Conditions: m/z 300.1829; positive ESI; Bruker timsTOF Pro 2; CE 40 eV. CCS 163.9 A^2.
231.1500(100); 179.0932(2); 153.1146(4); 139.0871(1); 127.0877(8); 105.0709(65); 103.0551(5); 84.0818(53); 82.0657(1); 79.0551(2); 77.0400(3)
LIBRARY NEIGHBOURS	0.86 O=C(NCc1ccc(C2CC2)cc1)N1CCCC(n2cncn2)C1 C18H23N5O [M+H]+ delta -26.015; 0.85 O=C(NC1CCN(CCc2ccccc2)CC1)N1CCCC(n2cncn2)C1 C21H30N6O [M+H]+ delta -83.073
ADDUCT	[M+H]+
FORMULA	C16H21N5O
PRECURSOR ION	C16H22N5O+
FRAGMENTS	231.1500 C14H19N2O+, 153.1146 C7H13N4+, 127.0877 C6H11N2O+, 105.0709 C8H9+, 103.0551 C8H7+, 84.0818 C5H10N+, 77.0400 C6H5+
SMILES	C1(Cn2cncn2)CCCN1C(=O)NCCc1ccccc1
NAME	N-(2-phenylethyl)-2-[(1H-1,2,4-triazol-1-yl)methyl]pyrrolidine-1-carboxamide
